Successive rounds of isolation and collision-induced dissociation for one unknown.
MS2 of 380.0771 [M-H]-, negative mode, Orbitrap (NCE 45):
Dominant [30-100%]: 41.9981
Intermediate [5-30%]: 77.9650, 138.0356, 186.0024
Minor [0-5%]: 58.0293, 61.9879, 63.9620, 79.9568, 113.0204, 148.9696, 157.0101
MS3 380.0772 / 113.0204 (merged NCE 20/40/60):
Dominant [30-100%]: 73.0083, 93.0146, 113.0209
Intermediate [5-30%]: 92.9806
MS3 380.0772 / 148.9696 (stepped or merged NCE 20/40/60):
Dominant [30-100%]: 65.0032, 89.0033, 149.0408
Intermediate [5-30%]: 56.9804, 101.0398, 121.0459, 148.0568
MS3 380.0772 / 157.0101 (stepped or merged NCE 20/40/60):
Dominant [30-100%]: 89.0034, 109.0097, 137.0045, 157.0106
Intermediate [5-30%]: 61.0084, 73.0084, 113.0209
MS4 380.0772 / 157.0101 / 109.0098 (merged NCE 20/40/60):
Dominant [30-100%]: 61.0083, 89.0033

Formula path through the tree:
C18H16F2NO4S-, minus C12H13NO4S gives C6H3F2-
C18H16F2NO4S-, minus C11H15F2NO2 gives C7HO2S-
What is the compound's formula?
C18H17F2NO4S
Deduced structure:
O=C(CC1OCCc2ccccc21)NS(=O)(=O)Cc1cccc(F)c1F
